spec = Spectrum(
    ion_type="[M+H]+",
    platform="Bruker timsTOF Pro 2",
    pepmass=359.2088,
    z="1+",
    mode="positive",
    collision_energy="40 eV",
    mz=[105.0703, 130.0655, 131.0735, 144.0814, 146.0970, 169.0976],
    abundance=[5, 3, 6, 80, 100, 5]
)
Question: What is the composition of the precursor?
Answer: C19H27N4O3+
Question: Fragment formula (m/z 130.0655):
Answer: C9H8N+
Question: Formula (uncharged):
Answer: C19H26N4O3
Question: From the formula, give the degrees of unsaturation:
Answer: 9
Question: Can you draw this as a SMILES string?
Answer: CC1(C)NC(=O)N(CCCC(=O)NC2CN(C)Cc3ccccc32)C1=O
